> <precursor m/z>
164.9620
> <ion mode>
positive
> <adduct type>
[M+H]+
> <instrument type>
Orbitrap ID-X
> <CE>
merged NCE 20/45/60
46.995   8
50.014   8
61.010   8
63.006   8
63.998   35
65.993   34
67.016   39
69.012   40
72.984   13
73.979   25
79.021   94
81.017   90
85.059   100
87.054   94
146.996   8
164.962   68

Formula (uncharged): C4H2Cl2N2O. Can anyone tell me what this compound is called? 3,6-Dichloropyridazin-4-ol. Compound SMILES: O=c1cc(Cl)[nH]nc1Cl.
